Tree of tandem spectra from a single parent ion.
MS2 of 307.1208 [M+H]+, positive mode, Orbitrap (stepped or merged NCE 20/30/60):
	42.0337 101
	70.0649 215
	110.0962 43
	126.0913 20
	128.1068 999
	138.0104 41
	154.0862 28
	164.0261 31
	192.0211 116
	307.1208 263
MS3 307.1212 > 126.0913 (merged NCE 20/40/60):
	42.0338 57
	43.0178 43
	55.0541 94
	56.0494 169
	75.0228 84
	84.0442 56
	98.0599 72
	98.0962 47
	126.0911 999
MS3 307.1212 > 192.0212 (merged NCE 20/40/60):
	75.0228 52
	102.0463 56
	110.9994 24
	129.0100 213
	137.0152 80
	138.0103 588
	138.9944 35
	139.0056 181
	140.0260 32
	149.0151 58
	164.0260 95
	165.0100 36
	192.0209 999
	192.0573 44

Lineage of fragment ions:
C16H20ClN2O2+ -(C9H8ClNO)-> C7H12NO+
C16H20ClN2O2+ -(C6H13NO)-> C10H7ClNO+
So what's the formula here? C16H19ClN2O2
Elucidated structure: CC1COC(C)CN1Cc1cc(-c2ccc(Cl)cc2)no1
